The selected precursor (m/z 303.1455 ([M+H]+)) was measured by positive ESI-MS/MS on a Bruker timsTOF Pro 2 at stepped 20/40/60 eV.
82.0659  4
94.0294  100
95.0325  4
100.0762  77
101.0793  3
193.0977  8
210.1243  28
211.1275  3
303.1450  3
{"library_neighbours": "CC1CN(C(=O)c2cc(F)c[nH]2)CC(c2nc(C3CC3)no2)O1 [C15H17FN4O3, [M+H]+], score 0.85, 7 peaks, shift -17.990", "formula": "C15H18N4O3", "fragments": "210.1243 C10H16N3O2+; 193.0977 C10H13N2O2+; 100.0762 C5H10NO+; 94.0294 C5H4NO+; 82.0659 C5H8N+", "diagnostic_ions": "100.0762 = methylene-morpholinium", "smiles": "CC1OCCN(C(=O)c2ccc[nH]2)C1c1nc(C2CC2)no1", "name": "(2R,3S)-3-(3-cyclopropyl-1,2,4-oxadiazol-5-yl)-2-methyl-4-(1H-pyrrole-2-carbonyl)morpholine"}
